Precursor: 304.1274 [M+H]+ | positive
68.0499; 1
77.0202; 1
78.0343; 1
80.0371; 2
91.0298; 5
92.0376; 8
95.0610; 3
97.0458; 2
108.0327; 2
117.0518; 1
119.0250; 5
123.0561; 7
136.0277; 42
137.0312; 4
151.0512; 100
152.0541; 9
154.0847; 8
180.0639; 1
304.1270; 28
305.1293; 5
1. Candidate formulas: C13H16F3N3O2 (+2.2 ppm), C9H18N7O3P (-2.5 ppm), C7H19ClFN7O3 (-6.8 ppm); 32 CHNOPSFCl formulas within 10 ppm
2. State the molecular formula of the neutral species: C13H16F3N3O2
3. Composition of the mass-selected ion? C13H17F3N3O2+
4. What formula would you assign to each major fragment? 154.0847 C6H11F3N+; 151.0512 C7H7N2O2+; 136.0277 C6H4N2O2+
5. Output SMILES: COc1ncccc1NC(=O)N1CCCC(C(F)(F)F)C1
6. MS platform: Bruker timsTOF Pro 2
7. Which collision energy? stepped 20/40/60 eV
8. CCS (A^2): 165.2
